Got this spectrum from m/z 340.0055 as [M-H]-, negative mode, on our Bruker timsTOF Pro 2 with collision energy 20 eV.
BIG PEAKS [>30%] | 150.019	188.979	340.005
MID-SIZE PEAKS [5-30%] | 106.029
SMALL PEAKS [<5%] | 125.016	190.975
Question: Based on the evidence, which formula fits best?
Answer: C14H12ClNO5S
Question: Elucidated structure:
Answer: c1(C)ccc(Cl)cc1S(=O)(=O)Nc1ccc(C(=O)O)cc1O
